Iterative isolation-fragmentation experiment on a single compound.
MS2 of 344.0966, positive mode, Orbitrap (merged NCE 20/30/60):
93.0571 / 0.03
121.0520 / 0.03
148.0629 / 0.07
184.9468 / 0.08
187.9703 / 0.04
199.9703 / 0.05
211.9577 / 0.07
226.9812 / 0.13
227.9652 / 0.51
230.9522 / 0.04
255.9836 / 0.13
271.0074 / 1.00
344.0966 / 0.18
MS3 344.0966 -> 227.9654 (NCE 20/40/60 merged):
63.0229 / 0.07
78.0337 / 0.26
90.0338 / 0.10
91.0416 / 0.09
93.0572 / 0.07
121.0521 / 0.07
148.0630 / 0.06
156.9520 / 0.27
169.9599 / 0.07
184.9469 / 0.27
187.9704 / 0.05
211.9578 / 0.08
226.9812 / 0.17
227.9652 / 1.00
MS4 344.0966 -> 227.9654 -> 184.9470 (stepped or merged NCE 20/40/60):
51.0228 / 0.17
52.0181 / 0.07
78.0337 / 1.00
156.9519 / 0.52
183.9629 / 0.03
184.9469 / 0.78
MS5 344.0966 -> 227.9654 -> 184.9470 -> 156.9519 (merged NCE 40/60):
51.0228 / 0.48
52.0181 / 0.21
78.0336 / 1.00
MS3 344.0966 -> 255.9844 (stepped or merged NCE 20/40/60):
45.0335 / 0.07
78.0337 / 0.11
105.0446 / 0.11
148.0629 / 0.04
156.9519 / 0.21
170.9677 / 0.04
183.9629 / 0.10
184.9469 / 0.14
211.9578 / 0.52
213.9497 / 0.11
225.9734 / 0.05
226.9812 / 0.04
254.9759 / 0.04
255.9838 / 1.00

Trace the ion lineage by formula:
C14H23BrN3O2+ -(C6H16N2)-> C8H7BrNO2+ -(C2H3O)-> C6H4BrNO+ -(CO)-> C5H4BrN+
C14H23BrN3O2+ -(C5H14N)-> C9H9BrN2O2+
{"adduct": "[M+H]+", "formula": "C14H22BrN3O2", "class": "Benzenoids > Phenol ethers > Aminophenyl ethers", "smiles": "C(CN(CC)CC)NC(=O)c1cc(Br)c(N)cc1OC", "name": "bromopride"}
